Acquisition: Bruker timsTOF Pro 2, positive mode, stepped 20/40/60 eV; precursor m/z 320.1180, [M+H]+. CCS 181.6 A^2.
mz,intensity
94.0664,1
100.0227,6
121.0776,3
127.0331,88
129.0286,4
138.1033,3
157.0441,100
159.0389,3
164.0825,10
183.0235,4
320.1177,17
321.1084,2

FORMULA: C14H17N5O2S
NAME: 1-{4H,6H,7H-pyrano[4,3-d][1,3]thiazol-2-yl}-3-(4,5,6,7-tetrahydro-1H-indazol-5-yl)urea
SMILES: O=C(Nc1nc2c(s1)COCC2)NC1CCc2[nH]ncc2C1
